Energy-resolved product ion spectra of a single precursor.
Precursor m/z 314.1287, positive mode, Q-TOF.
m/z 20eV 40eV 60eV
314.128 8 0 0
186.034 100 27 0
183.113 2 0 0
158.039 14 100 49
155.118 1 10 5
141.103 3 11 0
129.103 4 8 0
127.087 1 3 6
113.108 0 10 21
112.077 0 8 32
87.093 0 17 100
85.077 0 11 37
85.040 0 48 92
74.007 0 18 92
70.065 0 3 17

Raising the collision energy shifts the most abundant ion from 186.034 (C6H8N3O2S+) to 87.093 (C4H11N2+).
Ionization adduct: [M+H]+
Which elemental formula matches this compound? C12H19N5O3S
Connectivity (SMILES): CC(=O)N1CCN(C(=O)C(C)Sc2n[nH]c(=O)n2C)CC1
